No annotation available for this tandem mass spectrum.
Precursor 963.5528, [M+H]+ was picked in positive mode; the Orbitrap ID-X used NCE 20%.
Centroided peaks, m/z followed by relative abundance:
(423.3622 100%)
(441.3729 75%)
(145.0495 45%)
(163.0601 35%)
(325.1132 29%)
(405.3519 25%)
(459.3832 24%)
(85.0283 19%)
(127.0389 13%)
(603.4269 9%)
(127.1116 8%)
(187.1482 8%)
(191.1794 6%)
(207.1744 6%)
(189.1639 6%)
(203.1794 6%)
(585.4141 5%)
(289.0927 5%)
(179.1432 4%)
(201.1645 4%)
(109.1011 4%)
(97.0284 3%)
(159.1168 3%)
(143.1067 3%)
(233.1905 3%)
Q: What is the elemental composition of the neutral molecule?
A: C48H82O19
Q: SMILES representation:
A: O(C1OC(COC2OC(CO)C(O)C(O)C2O)C(O)C(O)C1O)C(CCC(C)C1CCC2(C)C3CC=C4C(CCC(OC5OC(CO)C(O)C(O)C5O)C4(C)C)C3(C)C(O)CC12C)C(C)(C)O
Q: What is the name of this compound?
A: Mogroside III
Q: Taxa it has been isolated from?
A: Siraitia grosvenorii
